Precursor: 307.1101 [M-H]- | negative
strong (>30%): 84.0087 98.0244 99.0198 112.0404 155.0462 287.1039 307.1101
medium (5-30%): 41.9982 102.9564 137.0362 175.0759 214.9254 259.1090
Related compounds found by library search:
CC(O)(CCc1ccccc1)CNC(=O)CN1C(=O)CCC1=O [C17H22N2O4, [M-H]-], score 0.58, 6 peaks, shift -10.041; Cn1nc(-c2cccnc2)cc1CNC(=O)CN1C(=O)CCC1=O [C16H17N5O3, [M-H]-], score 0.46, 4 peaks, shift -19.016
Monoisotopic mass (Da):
308.1172
Which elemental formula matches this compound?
C15H17FN2O4
Which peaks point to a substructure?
41.9982 = cyanate
Give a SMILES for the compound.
c1ccc(F)cc1C(CNC(=O)CN1C(=O)CCC1=O)OC
Instrument:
Orbitrap ID-X
CE:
NCE 20/30/60 merged
